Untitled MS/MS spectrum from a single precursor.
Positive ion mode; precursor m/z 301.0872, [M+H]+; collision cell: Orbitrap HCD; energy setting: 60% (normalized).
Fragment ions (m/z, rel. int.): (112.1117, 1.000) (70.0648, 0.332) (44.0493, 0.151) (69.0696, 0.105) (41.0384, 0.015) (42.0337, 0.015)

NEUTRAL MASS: 300.0796
PRECURSOR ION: C14H19Cl2N2O+
FRAGMENTS: 112.1117 C7H14N+; 70.0648 C4H8N+; 44.0493 C2H6N+
FORMULA: C14H18Cl2N2O
RDBE: 6
GROUPS: amide; tertiary amine; benzene ring; piperidine; aryl chloride
SMILES: CC1CCN(CC(=O)Nc2cc(Cl)cc(Cl)c2)CC1
NAME: N-(3,5-dichlorophenyl)-2-(4-methylpiperidin-1-yl)acetamide
